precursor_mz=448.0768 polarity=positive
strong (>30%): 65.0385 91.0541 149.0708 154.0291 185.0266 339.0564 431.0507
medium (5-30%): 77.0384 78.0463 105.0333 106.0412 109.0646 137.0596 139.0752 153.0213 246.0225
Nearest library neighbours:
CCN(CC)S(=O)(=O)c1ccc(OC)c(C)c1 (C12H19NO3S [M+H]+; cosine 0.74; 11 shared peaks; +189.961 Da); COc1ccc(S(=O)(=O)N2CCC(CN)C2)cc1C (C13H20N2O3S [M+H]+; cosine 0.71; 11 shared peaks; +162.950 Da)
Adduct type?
[M+NH4]+
What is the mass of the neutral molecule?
430.0424
Possible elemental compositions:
C14H11F5N2O8 (-1.4 ppm), C17H19ClN2O5S2 (+1.4 ppm), C13H12F2N8O3S2 (-2.8 ppm); 174 CHNOPSFCl formulas within 5 ppm
Best-fit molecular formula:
C17H19ClN2O5S2
Which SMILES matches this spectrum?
COc1ccc(S(=O)(=O)Nc2ccc(Cl)c(N3CCCS3(=O)=O)c2)cc1C
Instrument:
Orbitrap ID-X, MSn scans merged into one pseudo-MS2
Collision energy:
merged NCE 15/20/40/60
